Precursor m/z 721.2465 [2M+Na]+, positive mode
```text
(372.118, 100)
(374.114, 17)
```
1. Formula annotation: C17H23N3OS2
2. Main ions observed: 372.118 C17H23N3NaOS2+
3. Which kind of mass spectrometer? Bruker timsTOF Pro 2
4. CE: 40 eV
5. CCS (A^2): 266.4
